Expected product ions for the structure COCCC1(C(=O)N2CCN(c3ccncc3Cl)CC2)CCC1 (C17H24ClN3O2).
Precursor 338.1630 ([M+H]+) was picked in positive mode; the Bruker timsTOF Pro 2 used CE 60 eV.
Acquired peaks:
- abundant (30-100%): 77.039 [C6H5+]	79.054 [C6H7+]	81.070 [C6H9+]	106.065 [C7H8N+]	127.019	136.076 [C8H10NO+]	141.022 [C6H6ClN2+]	148.076 [C9H10NO+]	150.092 [C9H12NO+]	155.038 [C7H8ClN2+]
- less abundant (5-30%): 82.066 [C5H8N+]
